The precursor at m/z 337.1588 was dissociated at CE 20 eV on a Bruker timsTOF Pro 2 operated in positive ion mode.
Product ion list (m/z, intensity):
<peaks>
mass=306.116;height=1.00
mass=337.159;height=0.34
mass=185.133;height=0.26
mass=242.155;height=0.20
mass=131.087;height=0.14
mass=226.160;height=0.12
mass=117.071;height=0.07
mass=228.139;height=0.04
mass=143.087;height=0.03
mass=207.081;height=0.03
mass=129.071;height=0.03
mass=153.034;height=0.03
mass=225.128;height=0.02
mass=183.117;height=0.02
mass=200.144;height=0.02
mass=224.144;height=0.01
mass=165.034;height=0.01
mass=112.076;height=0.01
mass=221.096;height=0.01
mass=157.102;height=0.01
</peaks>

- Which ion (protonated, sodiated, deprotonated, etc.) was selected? [M+NH4]+
- Proposed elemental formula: C12H16F3N5O2
- Inferred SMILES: CN1CC(C(=O)Nc2ccn(CC(N)=O)n2)C(C(F)(F)F)C1
